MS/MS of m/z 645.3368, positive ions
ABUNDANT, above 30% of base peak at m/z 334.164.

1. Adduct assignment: [2M+Na]+
2. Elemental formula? C16H25NO5
3. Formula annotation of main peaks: 334.164 C16H25NNaO5+
4. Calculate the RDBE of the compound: 5
5. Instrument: Bruker timsTOF Pro 2
6. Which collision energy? 40 eV
7. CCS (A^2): 249.1
